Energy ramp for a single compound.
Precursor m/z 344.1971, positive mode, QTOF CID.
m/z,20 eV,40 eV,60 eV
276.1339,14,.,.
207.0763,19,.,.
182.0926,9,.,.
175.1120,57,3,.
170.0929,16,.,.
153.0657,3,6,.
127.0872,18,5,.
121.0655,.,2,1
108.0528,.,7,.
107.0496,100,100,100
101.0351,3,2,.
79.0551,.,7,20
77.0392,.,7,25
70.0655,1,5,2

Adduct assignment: [M+H]+. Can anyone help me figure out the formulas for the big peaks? 276.1339 C14H18N3O3+; 207.0763 C10H11N2O3+; 175.1120 C12H15O+; 170.0929 C7H12N3O2+; 127.0872 C6H11N2O+; 107.0496 C7H7O+; 79.0551 C6H7+; 77.0392 C6H5+. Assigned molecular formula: C19H25N3O3. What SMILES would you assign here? c1cccc(CNC(=O)N2CC(=O)N(C3CC3)C2)c1OC1CCCC1.
